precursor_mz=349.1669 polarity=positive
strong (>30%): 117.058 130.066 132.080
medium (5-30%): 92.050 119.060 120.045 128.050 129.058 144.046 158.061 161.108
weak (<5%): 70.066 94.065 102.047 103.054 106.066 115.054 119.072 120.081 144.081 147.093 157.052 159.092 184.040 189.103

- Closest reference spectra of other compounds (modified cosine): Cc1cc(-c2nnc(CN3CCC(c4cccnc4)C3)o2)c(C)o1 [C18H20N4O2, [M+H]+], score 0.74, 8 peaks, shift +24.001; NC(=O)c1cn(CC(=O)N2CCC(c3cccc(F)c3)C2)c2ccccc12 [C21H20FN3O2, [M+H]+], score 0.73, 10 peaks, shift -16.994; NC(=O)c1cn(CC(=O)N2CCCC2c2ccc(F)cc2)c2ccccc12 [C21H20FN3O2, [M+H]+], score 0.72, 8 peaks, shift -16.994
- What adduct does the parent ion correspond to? [M+H]+
- Formula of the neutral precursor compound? C20H20N4O2
- Formula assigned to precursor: C20H21N4O2+
- Characteristic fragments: 130.066 = indolylmethyl (quinolinium)
- Name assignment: 1-{2-oxo-2-[2-(pyridin-3-yl)pyrrolidin-1-yl]ethyl}-1H-indole-3-carboxamide
- Output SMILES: NC(=O)c1cn(CC(=O)N2CCCC2c2cccnc2)c2ccccc12
- MS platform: Bruker timsTOF Pro 2
- Energy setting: 60 eV
- Collision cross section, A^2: 175.2
